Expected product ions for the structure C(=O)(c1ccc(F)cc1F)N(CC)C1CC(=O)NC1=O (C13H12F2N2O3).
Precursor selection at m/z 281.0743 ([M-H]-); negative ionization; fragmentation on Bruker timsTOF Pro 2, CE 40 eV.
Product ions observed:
strong (>30%): 113.021 93.014
medium (5-30%): 123.056
weak (<5%): 281.073 207.058 203.060 184.057 170.022 162.034 96.013
CCS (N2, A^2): 160.8
